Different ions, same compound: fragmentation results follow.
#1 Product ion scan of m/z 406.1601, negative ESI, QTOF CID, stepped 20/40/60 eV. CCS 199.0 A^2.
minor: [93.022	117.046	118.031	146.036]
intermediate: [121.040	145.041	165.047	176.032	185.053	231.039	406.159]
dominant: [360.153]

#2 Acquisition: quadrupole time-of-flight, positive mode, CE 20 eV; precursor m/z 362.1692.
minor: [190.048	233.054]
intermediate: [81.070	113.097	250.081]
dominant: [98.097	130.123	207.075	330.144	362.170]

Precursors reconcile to 361.1619 from 406.1601 as [M+HCOO]-; 361.1619 from 362.1692 as [M+H]+.
FORMULA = C16H22F3N3O3
FRAGMENTS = from the [M+H]+ precursor, 330.144 C15H19F3N3O2+, 250.081 C9H11F3N3O2+, 207.075 C8H10F3N2O+, 130.123 C7H16NO+, 98.097 C6H12N+
SMILES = COC1CCCCC1NC(=O)NCc1ccnc(OCC(F)(F)F)c1
